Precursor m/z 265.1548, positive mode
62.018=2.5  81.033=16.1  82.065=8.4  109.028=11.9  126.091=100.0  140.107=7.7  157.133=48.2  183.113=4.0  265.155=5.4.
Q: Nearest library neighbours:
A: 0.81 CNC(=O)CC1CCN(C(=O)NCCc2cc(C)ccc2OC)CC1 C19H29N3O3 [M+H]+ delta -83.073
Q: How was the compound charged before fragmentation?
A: [M+H]+
Q: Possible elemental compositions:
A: C14H20N2O3 (+0.5 ppm), C7H20N8OS (-2.1 ppm), C11H21FN2O4 (-3.8 ppm); 6 CHNOPSFCl formulas within 5 ppm
Q: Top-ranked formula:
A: C14H20N2O3
Q: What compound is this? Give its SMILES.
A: CNC(=O)CC1CCN(C(=O)Cc2ccoc2)CC1
Q: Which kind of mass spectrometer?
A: Orbitrap ID-X
Q: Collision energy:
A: 30% (normalized)
